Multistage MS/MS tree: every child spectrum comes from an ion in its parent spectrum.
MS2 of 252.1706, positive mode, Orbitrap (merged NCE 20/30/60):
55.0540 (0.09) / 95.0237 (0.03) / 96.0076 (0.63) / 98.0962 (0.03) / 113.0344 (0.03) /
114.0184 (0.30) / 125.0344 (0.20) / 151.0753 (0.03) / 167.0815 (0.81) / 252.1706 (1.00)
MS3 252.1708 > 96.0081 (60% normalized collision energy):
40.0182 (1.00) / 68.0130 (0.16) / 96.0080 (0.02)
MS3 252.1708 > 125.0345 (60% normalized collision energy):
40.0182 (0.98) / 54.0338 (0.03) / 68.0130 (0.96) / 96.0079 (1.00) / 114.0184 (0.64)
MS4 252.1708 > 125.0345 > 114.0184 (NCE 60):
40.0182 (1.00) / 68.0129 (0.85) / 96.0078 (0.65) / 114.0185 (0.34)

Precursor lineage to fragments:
C13H22N3O2+ -(C9H20N2)-> C4H2NO2+
C13H22N3O2+ -(C8H17N)-> C5H5N2O2+
Adduct: [M+H]+
Formula: C13H21N3O2
Smiles: CC(CNC(=O)c1cocn1)CN1CCCCC1
